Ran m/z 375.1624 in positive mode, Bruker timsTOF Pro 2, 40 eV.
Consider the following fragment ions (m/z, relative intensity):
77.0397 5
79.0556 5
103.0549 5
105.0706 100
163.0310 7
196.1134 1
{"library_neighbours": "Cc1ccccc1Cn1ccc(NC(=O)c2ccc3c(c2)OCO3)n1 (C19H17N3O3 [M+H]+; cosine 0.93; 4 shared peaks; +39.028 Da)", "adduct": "[M+H]+", "formula": "C22H19FN4O", "fragments": "163.0310 C8H4FN2O+", "smiles": "Cc1ccccc1CN(Cc1cccnc1)C(=O)c1cc(F)cc2[nH]cnc12", "name": "6-fluoro-N-[(2-methylphenyl)methyl]-N-[(pyridin-3-yl)methyl]-1H-1,3-benzodiazole-4-carboxamide"}
